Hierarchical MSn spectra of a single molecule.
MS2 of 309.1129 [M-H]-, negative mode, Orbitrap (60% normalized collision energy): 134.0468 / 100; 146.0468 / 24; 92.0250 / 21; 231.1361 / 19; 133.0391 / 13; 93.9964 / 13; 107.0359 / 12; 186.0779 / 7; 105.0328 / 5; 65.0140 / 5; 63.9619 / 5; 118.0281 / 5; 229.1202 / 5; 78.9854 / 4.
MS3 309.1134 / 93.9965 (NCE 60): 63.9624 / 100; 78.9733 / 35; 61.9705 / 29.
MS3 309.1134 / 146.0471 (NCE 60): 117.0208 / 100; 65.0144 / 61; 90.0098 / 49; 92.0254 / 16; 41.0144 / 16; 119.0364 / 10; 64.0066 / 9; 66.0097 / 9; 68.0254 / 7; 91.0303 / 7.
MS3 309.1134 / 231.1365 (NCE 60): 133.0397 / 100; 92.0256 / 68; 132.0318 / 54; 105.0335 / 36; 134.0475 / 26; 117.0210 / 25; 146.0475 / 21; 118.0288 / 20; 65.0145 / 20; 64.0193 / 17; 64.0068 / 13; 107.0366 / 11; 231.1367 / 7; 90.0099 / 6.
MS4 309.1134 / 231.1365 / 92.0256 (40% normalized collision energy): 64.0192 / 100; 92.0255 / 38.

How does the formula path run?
C12H17N6O2S-, minus C11H13N5 gives CH4NO2S-
C12H17N6O2S-, minus C6H13NO2S gives C6H4N5-
C12H17N6O2S-, minus CH2O2S gives C11H15N6-
{"formula": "C12H18N6O2S", "smiles": "CS(=O)(=O)N1CCC(CNc2ncnc3[nH]ncc23)CC1"}
